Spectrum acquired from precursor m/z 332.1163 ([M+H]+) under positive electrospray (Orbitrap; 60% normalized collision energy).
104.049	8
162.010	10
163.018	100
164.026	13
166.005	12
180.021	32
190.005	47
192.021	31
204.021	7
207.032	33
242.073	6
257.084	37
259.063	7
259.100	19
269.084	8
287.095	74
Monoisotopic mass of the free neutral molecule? 331.1088
Give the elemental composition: C17H18ClN3O2
Looking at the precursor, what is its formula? C17H19ClN3O2+
Assigned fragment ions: 287.095 C16H16ClN2O+, 259.100 C15H16ClN2+, 257.084 C15H14ClN2+, 207.032 C10H8ClN2O+, 192.021 C10H7ClNO+, 190.005 C10H5ClNO+, 164.026 C9H7ClN+, 162.010 C9H5ClN+
Identify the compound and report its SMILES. NC(=O)C1(NC(=O)c2ccc(Cl)c3ncccc23)CCCCC1
